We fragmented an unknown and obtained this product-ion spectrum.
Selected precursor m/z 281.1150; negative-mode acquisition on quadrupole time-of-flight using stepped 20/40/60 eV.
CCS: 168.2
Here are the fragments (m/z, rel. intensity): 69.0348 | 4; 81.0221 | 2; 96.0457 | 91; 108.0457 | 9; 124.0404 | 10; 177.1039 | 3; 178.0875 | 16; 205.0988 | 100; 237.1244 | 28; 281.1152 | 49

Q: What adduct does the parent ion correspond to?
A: [M-H]-
Q: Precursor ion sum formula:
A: C13H17N2O5-
Q: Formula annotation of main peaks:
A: 237.1244 C12H17N2O3-; 205.0988 C11H13N2O2-; 178.0875 C10H12NO2-; 124.0404 C6H6NO2-; 96.0457 C5H6NO-
Q: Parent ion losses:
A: CO2 (carbon dioxide) to 237.1244
Q: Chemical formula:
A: C13H18N2O5
Q: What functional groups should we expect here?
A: carboxylic acid; amide; methoxy; pyrrolidine
Q: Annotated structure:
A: CCc1ncoc1C(=O)N1CCC(COC)(C(=O)O)C1
